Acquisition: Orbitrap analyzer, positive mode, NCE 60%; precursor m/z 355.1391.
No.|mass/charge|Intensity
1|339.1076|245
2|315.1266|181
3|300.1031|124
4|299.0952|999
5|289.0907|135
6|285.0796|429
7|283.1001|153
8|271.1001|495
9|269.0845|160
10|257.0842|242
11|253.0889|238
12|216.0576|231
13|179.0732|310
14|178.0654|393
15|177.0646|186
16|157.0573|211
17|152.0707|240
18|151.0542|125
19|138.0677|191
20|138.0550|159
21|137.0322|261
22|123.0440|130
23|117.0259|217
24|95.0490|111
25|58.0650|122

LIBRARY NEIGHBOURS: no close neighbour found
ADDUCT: [M+H]+
FORMULA: C16H17F3N4O2
PRECURSOR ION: C16H18F3N4O2+
FRAGMENTS: 339.1076 C15H14F3N4O2+, 299.0952 C15H12FN4O2+, 285.0796 C14H10FN4O2+, 179.0732 C8H8FN4+, 152.0707 C8H10NO2+
SMILES: COc1ccc(Nc2ncc(C(F)(F)F)c(NC3CC3)n2)cc1OC
